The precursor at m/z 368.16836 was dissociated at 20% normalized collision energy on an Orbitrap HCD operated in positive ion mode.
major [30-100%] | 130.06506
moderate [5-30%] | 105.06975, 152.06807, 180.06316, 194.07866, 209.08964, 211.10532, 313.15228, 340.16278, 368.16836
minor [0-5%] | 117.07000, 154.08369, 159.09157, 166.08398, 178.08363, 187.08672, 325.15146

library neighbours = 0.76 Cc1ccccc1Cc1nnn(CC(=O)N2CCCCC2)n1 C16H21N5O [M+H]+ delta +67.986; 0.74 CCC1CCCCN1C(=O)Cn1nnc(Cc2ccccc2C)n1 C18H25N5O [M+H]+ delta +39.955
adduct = [M+H]+
formula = C17H20F3N5O
fragments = 194.07866 C8H11F3NO+; 180.06316 C7H9F3NO+; 154.08369 C6H11F3N+; 152.06807 C6H9F3N+; 105.06975 C8H9+
smiles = Cc1ccc(Cc2nnn(CC(=O)N3CCCC(C(F)(F)F)C3)n2)cc1
